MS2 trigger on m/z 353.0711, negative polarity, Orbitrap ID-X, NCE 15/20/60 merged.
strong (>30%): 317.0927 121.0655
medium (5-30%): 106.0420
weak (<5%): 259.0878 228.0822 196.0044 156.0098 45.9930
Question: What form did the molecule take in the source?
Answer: [M+Cl]-
Question: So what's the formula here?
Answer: C16H15FN2O4
Question: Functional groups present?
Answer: amide; nitro; benzene ring; aryl fluoride
Question: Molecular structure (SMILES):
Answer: CCc1ccc(OCC(=O)Nc2ccc(F)c([N+](=O)[O-])c2)cc1
